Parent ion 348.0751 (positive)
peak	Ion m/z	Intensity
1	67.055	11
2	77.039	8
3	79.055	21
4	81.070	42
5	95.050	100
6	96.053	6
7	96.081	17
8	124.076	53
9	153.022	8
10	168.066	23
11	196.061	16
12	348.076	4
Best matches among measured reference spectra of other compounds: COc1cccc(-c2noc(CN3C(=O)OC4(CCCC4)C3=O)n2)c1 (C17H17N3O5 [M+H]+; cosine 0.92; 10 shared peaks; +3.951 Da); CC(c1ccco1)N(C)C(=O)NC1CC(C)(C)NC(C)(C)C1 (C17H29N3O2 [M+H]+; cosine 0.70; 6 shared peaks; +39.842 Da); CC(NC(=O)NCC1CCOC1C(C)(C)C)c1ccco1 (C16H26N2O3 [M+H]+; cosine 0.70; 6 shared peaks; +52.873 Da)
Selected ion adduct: [M+H]+
exact_mass_neutral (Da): 347.0673
Possible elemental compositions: C13H17NO8S (+1.0 ppm), C16H14ClN3O4 (+1.6 ppm), C10H18FNO9S (-2.3 ppm), C15H9N9S (-6.7 ppm), C13H18ClN3O4S (-8.2 ppm); 97 CHNOPSFCl formulas within 10 ppm
From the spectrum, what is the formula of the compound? C16H14ClN3O4
Best-matching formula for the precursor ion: C16H15ClN3O4+
What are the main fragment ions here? 124.076 C7H10NO+, 95.050 C6H7O+, 81.070 C6H9+
Count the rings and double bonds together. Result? 11
Deduced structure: O=C1OC2(CCCC2)C(=O)N1Cc1nc(-c2ccc(Cl)cc2)no1
MS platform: Bruker timsTOF Pro 2
CE: 20/40/60 eV combined
CCS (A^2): 182.4
